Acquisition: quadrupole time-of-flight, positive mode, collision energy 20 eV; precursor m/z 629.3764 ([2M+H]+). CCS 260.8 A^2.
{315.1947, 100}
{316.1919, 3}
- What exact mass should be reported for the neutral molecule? 314.1855
- Give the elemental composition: C16H22N6O
- Write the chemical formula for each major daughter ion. 315.1947 C16H23N6O+
